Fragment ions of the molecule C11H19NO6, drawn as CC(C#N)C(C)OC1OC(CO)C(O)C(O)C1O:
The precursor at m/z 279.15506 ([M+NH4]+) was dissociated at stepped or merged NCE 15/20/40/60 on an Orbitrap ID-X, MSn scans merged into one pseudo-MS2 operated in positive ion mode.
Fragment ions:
High [30-100%]: 85.02827 [C4H5O2+]	127.03877 [C6H7O3+]	145.04946 [C6H9O4+]	163.05996 [C6H11O5+]	262.12864 [C11H20NO6+]. Mid [5-30%]: 41.03870 [C3H5+]	43.01791 [C2H3O+]	53.03863 [C4H5+]	55.01789 [C3H3O+]	57.03354 [C3H5O+]	61.02833 [C2H5O2+]	69.03340 [C4H5O+]	81.03348 [C5H5O+]	91.03888 [C3H7O3+]	97.02837 [C5H5O2+]	98.06002 [C5H8NO+]	109.02845 [C6H5O2+]	142.08644 [C7H12NO2+]	218.10261 [C9H16NO5+].
